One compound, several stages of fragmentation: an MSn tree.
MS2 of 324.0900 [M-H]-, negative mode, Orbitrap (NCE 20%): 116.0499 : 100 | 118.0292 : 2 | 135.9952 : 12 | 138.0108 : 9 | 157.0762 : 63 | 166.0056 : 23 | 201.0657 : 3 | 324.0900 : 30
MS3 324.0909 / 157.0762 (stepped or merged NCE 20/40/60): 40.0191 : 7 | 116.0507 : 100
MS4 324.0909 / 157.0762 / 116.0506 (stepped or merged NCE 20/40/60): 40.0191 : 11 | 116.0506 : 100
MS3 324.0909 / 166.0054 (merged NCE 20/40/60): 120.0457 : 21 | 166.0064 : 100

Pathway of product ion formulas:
C18H15ClN3O-, minus C8H6ClNO gives C10H9N2-, minus C2H3N gives C8H6N-
C18H15ClN3O-, minus C10H10N2 gives C8H5ClNO-
FORMULA: C18H16ClN3O
SMILES: O=C(NCc1ccc(Cl)cc1)c1cc(C)nn1-c1ccccc1
NAME: N-[(4-CHLOROPHENYL)METHYL]-3-METHYL-1-PHENYL-1H-PYRAZOLE-5-CARBOXAMIDE
